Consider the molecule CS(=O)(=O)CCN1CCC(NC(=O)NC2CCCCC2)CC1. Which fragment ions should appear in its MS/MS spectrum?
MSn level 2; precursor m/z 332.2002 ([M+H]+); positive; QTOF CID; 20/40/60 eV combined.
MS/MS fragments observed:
96.082; 95 | 110.097; 81 | 111.105; 117 | 136.044; 235 | 139.087; 112 | 190.090; 415 | 207.117; 234 | 233.097; 999 | 332.201; 497
